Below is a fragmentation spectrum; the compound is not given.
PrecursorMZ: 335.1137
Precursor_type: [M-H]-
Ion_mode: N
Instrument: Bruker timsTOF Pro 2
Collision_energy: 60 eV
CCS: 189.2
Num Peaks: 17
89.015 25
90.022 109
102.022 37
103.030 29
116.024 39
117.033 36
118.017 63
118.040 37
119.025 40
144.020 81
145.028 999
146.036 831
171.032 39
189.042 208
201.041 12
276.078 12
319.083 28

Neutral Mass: 336.1222
Precursor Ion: C18H15N4O3-
Fragments: 189.042 C8H5N4O2-, 146.036 C7H4N3O-, 145.028 C9H5O2-
Formula: C18H16N4O3
Rdbe: 13
Groups: amide; methoxy; benzene ring; pyridine; pyrimidine
Name: N-(4-methoxy-2,3-dihydro-1H-inden-1-yl)-4-oxo-3H,4H-pyrido[3,4-d]pyrimidine-6-carboxamide
Smiles: C1Cc2c(OC)cccc2C1NC(=O)c1cc2c(=O)[nH]cnc2cn1
